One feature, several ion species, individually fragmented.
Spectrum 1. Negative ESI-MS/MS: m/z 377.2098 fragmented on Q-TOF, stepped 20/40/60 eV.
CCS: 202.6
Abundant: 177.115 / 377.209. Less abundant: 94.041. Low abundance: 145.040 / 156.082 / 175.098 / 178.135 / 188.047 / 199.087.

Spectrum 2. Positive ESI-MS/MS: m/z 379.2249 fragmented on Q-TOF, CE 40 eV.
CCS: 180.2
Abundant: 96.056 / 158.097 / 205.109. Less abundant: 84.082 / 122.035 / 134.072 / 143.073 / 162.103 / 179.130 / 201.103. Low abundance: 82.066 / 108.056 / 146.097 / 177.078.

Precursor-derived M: 378.2171 from 377.2098 as [M-H]-, 378.2176 from 379.2249 as [M+H]+.
1. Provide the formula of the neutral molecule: C21H26N6O
2. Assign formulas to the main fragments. from the [M-H]- precursor, 199.087 C12H11N2O-, 177.115 C9H13N4-, 94.041 C4H4N3-
3. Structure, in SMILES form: Cc1cccc2[nH]cc(CCNC(=O)N3CCC(Nc4cccnn4)CC3)c12
